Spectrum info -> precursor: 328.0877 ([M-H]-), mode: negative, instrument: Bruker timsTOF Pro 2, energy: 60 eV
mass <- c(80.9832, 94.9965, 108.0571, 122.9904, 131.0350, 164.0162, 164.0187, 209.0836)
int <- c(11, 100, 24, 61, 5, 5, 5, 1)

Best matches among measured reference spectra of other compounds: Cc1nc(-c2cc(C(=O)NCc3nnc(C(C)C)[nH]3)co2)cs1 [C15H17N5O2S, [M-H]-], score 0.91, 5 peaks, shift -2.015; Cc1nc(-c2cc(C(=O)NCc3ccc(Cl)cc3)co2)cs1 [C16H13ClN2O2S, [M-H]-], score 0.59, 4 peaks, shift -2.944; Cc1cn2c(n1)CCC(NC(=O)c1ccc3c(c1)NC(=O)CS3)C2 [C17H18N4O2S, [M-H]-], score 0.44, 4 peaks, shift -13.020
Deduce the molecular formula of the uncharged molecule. C15H15N5O2S
Give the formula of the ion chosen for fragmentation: C15H14N5O2S-
Deduced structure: Cc1nc(-c2cc(C(=O)NCc3nc(C4CC4)n[nH]3)co2)cs1
